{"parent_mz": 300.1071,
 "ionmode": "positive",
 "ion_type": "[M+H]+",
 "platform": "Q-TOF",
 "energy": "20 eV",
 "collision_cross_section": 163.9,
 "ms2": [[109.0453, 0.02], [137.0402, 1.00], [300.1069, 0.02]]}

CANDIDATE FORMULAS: C8H18ClN5O5 (+0.6 ppm), C14H18FNO3S (+2.3 ppm), C11H23Cl2N3S (+2.8 ppm), C14H13N5O3 (-6.7 ppm); 34 CHNOPSFCl formulas within 10 ppm
FORMULA: C14H18FNO3S
DIAGNOSTIC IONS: 109.0453 = fluorobenzyl
SMILES: Cc1cc(F)ccc1C(=O)N1CCC(C)S(=O)(=O)CC1
